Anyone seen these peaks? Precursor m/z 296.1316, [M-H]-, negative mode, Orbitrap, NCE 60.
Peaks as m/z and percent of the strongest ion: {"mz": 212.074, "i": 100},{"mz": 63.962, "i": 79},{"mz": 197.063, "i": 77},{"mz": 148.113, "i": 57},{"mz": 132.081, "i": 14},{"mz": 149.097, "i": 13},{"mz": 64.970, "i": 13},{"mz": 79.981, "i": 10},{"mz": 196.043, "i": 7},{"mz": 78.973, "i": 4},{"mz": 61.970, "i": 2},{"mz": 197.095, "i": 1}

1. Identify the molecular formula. C15H23NO3S
2. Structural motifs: alcohol, sulfonamide, benzene ring
3. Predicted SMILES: CC(C)(C)c1ccc(S(=O)(=O)NCC2(O)CCC2)cc1
